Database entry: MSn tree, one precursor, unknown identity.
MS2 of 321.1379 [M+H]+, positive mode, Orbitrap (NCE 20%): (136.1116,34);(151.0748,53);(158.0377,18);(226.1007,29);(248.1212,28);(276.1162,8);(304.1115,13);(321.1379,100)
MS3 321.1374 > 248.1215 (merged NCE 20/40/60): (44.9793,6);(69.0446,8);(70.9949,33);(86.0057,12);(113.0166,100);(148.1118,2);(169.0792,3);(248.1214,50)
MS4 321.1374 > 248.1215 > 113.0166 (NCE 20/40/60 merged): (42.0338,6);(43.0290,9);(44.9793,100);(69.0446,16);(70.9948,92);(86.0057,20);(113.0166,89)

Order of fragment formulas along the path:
C15H21N4O2S+ -(C2H3NO2)-> C13H18N3S+ -(C9H13N)-> C4H5N2S+
{"formula": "C15H20N4O2S", "smiles": "c1cccn1C(CC(C)C)C(=O)Nc1nc(CC(N)=O)cs1"}
